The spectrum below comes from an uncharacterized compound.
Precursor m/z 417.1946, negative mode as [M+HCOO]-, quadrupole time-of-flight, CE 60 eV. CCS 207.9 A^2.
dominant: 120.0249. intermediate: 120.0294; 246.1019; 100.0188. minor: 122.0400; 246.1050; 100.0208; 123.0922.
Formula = C20H25FN4O2
Smiles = N#Cc1cc(C(=O)N2CCC(NC(=O)NC3CCCCC3)CC2)ccc1F
Name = 3-[1-(3-cyano-4-fluorobenzoyl)piperidin-4-yl]-1-cyclohexylurea
